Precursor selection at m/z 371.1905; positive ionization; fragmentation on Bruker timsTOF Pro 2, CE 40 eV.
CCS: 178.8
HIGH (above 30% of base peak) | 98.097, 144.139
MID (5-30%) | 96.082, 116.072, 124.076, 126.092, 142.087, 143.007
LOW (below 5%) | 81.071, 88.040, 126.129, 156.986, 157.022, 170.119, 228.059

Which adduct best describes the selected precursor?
[M+H]+
Possible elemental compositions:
C19H28ClFN2O2 (+2.4 ppm), C16H32ClFN2O2S (-6.7 ppm), C20H31FOS2 (+8.6 ppm); 63 CHNOPSFCl formulas within 10 ppm
What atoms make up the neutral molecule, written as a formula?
C19H28ClFN2O2
What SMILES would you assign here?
CCOCC1CCCN(C(=O)NCC(C)(C)c2cccc(Cl)c2F)C1
